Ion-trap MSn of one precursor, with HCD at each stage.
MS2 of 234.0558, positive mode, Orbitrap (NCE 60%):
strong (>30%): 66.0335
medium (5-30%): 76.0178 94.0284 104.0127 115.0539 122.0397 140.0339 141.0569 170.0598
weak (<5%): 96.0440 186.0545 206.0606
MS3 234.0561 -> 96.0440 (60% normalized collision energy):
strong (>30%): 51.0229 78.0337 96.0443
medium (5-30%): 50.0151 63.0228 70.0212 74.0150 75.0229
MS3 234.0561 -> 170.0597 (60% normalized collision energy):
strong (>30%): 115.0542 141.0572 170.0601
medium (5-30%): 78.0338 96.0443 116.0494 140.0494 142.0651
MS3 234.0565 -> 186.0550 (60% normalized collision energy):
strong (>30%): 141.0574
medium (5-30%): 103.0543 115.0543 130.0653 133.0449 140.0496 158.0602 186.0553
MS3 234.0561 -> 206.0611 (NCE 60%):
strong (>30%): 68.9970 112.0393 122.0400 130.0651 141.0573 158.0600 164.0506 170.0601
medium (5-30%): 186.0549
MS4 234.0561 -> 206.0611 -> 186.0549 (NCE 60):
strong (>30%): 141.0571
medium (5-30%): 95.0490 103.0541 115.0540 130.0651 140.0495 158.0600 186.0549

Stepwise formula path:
C12H9FNO3+ -(C7H3FO2)-> C5H6NO+
C12H9FNO3+ -(CHFO2)-> C11H8NO+
C12H9FNO3+ -(CHFO)-> C11H8NO2+
C12H9FNO3+ -(CO)-> C11H9FNO2+ -(FH)-> C11H8NO2+
{"adduct": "[M+H]+", "formula": "C12H8FNO3", "smiles": "O=C(O)c1ccnc(Oc2ccccc2F)c1"}
